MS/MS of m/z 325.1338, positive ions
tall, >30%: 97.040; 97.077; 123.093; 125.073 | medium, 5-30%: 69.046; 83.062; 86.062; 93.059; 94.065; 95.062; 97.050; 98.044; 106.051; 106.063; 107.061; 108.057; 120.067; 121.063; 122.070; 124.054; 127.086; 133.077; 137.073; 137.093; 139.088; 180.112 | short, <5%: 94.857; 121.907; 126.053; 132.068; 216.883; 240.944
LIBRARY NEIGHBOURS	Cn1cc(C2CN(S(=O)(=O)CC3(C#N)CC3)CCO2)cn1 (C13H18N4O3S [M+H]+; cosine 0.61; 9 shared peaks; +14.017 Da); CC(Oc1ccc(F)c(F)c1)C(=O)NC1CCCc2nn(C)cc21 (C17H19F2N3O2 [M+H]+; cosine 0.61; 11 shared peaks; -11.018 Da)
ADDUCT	[M+H]+
FORMULA	C14H20N4O3S
FRAGMENTS	180.112 C9H14N3O+, 133.077 C8H9N2+, 123.093 C7H11N2+, 97.077 C5H9N2+, 97.040 C4H5N2O+
GROUPS	nitrile; sulfonamide; morpholine; pyrazole
SMILES	CCn1cc(C2CN(S(=O)(=O)CC3(C#N)CC3)CCO2)cn1
INSTRUMENT	Bruker timsTOF Pro 2
COLLISION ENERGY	60 eV
CCS	173.9
